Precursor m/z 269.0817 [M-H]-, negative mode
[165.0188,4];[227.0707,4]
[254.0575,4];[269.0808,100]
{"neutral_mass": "270.0892", "candidate_formulas": "C16H14O4 (-0.9 ppm), C8H18N2O6S (+1.6 ppm), C10H15N4O3P (+3.0 ppm), C10H23O2PS2 (+4.7 ppm); 17 CHNOPSFCl formulas within 5 ppm", "formula": "C16H14O4", "fragments": "254.0575 C15H10O4-; 227.0707 C14H11O3-; 165.0188 C8H5O4-", "class": "O-methylated flavonoids", "np_class": "Shikimates and Phenylpropanoids / Flavonoids / Flavanones", "groups": "ketone, phenol, methoxy, benzene ring", "smiles": "COc1cc(O)cc2c1C(=O)CC(c1ccccc1)O2", "name": "Alpinetin", "instrument": "Orbitrap ID-X", "collision_energy": "NCE 20%"}
